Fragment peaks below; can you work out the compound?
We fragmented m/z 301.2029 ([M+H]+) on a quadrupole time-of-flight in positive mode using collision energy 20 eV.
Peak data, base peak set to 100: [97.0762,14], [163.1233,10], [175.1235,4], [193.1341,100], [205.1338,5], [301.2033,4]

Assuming [M+H]+, subtracting the adduct gives 301.2029 - 1.0073 = 300.1956 Da for the neutral.
10 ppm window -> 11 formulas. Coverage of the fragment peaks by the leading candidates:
C14H25FN4O2 -1.8 ppm, 93%
C17H24N4O +2.0 ppm, 100%
C15H29N2O2P -3.5 ppm, 93%
C10H21FN10 +7.2 ppm, 21%
C14H28N4OS -9.2 ppm, 93%
C17H24N4O explains the most fragment signal, so it is taken as the formula (+2.0 ppm, 8 rings plus double bonds).
Identify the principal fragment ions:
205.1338 C12H17N2O+, loss of C5H8N2
193.1341 C11H17N2O+, loss of C6H8N2
175.1235 C11H15N2+, loss of C6H10N2O
163.1233 C10H15N2+, loss of C7H10N2O
97.0762 C5H9N2+, loss of C12H16N2O
Q: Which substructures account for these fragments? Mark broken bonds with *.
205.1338 *C(NCc1cccnc1)C1CCOCC1
193.1341 *C(c1nccn1CC)C1CCOCC1
97.0762 *c1nccn1CC
Our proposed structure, CCn1ccnc1C(NCc1cccnc1)C1CCOCC1, matches the formula C17H24N4O.
